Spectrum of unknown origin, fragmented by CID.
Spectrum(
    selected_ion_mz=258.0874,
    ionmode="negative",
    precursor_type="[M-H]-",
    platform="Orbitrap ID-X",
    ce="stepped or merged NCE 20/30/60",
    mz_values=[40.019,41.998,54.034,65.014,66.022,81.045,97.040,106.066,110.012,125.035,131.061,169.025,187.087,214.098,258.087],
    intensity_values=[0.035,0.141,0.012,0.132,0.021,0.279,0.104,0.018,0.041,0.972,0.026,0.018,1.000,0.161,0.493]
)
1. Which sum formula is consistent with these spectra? C13H13N3O3
2. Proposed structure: Cc1ccc(NC(=O)c2cc(C(=O)O)nn2C)cc1
